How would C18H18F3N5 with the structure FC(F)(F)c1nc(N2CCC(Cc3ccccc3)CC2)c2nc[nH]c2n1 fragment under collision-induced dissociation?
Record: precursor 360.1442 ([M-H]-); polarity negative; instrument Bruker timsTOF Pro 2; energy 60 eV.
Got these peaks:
MAJOR (>30%): 214.0355. MODERATE (5-30%): 117.0208,186.0164,187.0231,200.0314,212.0194,213.0400,226.0347,227.0552,228.0512,240.0509,254.0676,268.0826. MINOR (<5%): 201.0264,202.0350,241.0586,360.1442.
